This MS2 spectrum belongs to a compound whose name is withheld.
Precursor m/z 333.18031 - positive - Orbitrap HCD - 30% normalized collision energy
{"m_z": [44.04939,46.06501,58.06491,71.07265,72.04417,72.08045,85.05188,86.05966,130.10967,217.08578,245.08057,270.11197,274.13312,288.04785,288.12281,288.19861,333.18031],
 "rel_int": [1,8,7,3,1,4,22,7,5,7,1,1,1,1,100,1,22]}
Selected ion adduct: [M+H]+
Predicted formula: C18H24N2O4
Suggested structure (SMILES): Cc1c(C)c2ccc(OCC(=O)NCCN(C)C)c(C)c2oc1=O
